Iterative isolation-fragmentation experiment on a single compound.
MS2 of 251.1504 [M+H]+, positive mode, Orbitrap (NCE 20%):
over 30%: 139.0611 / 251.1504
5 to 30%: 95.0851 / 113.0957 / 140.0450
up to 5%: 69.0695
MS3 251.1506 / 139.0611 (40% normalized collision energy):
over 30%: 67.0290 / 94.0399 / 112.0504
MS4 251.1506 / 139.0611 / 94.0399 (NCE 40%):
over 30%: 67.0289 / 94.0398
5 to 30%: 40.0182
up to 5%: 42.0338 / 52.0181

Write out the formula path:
C12H19N4O2+, minus C7H12O gives C5H7N4O+, minus CH3NO gives C4H4N3+
Provide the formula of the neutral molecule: C12H18N4O2. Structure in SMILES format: CCC1(NC(=O)c2nccnc2N)CCOCC1.
